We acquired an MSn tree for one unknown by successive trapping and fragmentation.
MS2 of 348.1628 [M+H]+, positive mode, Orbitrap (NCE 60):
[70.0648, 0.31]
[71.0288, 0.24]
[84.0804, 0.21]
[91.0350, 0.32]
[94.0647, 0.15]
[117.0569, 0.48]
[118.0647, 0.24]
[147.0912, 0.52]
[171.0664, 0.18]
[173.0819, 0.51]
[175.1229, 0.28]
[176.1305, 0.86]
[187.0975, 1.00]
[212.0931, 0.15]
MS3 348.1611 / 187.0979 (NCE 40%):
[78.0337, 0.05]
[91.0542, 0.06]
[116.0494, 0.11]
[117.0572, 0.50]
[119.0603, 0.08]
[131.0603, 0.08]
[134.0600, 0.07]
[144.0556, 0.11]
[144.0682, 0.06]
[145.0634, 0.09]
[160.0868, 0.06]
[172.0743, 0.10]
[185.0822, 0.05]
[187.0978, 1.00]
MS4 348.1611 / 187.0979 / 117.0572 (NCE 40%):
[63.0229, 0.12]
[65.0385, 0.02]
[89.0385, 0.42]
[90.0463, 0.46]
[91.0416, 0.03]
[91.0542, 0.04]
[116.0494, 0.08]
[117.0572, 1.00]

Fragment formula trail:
C17H20F2N5O+, minus C7H9F2NO gives C10H11N4+
1. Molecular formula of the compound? C17H19F2N5O
2. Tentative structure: C=CCC(F)(F)C(=O)N1CCN(c2cc(-c3cccnc3)[nH]n2)CC1
